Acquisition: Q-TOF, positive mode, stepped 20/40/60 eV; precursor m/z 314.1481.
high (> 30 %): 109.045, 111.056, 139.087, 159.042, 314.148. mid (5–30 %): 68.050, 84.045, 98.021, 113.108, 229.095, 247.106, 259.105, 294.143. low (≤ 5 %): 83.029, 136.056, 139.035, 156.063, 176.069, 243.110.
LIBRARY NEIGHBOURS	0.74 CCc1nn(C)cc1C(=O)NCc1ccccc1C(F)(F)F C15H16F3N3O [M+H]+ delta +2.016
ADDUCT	[M+H]+
NEUTRAL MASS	313.1402
FORMULA	C15H18F3N3O
RDBE	7
SMILES	C(=O)(NC(c1ccccc1)C(F)(F)F)N(CC)CC(C)C#N
